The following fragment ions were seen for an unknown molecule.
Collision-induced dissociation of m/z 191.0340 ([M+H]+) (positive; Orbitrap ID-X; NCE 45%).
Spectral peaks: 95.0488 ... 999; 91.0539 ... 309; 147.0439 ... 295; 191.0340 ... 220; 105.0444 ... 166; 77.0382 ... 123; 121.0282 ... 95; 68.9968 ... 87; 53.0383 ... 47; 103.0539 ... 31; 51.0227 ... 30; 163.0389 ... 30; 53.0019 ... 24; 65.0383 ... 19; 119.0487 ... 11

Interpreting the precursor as [M+H]+ gives M = 191.0340 - 1.0073, i.e. 190.0267 Da.
Of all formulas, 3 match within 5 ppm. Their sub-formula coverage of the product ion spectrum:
C10H6O4 +0.6 ppm, 93%
C8H8F2OS +1.7 ppm, 72%
C5H9F3O2S -4.3 ppm, 0%
Assigning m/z 147.0439 as C9H7O2+ works for C10H6O4; the same peak has no subformula in C8H8F2OS.
Highest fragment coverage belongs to C10H6O4, which deviates by +0.6 ppm and has RDBE 8.
Explaining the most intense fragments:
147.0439 C9H7O2+, loss of carbon dioxide (CO2)
103.0539 C8H7+, loss of C2O4
77.0382 C6H5+, loss of C4H2O4; phenyl
Substructures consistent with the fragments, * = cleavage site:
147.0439 *c1cc(=O)c2ccccc2o1
These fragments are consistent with chromocarb, C10H6O4 (O=C(O)c1cc(=O)c2ccccc2o1).
Compound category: 1-benzopyrans
